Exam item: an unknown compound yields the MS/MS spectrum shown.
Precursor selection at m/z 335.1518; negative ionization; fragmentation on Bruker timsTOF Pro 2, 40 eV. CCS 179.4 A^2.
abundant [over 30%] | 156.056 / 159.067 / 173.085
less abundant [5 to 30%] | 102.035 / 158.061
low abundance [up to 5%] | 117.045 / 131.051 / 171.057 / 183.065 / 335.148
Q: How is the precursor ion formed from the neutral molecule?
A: [M-H]-
Q: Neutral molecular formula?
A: C19H20N4O2
Q: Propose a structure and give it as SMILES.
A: COc1cccc(CCC(=O)Nc2ccccc2-c2nncn2C)c1
